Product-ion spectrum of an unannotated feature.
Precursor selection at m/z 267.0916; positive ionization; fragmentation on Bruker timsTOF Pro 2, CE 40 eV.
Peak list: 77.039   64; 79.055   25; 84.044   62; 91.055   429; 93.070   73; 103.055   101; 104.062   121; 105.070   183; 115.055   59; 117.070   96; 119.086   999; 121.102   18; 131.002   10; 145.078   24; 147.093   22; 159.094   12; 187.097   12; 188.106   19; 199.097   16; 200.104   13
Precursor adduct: [M+H]+
Which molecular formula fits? C11H14N4O2S
Moieties: aniline nitrogen; sulfonamide; benzene ring
Translate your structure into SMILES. Cc1cc(C)c(S(=O)(=O)Nc2ncn[nH]2)c(C)c1
Compound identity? 2,4,6-trimethyl-N-(1H-1,2,4-triazol-3-yl)benzene-1-sulfonamide
